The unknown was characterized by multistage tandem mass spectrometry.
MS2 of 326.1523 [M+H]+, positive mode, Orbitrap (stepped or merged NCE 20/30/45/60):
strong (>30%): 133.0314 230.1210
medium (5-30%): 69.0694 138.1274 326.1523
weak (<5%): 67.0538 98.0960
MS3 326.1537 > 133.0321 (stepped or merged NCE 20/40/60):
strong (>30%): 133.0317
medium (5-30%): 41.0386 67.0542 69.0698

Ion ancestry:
C15H24N3O3S+ -(C10H15N3O)-> C5H9O2S+
1. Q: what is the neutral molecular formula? C15H23N3O3S
2. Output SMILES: O=S1(=O)CCC(CN2CCC(COc3ncccn3)CC2)C1
